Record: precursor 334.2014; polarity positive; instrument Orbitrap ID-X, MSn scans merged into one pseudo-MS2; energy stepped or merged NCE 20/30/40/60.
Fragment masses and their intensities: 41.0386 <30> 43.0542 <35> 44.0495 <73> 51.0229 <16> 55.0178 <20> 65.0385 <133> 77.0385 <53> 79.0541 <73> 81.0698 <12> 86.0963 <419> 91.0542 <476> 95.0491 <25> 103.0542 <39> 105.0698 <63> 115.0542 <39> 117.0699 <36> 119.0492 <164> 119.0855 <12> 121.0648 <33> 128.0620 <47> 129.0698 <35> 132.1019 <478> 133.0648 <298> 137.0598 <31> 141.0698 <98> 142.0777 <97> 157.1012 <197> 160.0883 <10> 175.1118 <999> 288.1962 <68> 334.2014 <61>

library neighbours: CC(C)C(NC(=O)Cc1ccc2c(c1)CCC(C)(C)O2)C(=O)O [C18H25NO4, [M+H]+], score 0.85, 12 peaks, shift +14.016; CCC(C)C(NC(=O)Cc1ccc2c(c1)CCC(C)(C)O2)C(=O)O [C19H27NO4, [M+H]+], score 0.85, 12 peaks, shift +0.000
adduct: [M+H]+
neutral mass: 333.1940
candidate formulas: C19H27NO4 (+0.3 ppm), C14H28ClN5O2 (+2.9 ppm), C14H27F4NO3 (+4.3 ppm); 12 CHNOPSFCl formulas within 5 ppm
formula: C19H27NO4
diagnostic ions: 91.0542 = benzyl/tropylium, 86.0963 = leucine/isoleucine immonium
class: Carboxylic acids and derivatives
smiles: CC(C)CC(NC(=O)Cc1ccc2c(c1)CCC(C)(C)O2)C(=O)O
